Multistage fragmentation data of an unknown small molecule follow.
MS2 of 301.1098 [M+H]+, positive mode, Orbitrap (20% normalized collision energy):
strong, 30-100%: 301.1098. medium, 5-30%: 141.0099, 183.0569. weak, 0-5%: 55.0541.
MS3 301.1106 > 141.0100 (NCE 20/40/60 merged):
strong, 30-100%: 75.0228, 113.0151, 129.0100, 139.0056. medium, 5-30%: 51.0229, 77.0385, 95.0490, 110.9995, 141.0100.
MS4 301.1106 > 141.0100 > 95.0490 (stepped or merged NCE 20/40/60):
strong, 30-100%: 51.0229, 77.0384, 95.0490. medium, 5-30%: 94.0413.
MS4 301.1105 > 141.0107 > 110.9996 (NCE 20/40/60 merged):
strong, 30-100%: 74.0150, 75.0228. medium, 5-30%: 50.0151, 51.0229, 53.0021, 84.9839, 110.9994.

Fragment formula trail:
C17H18ClN2O+ -(C10H12N2)-> C7H6ClO+ -(CH2O)-> C6H4Cl+
Formula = C17H17ClN2O
Smiles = C(CCCn1cnc2ccccc21)Oc1ccc(Cl)cc1
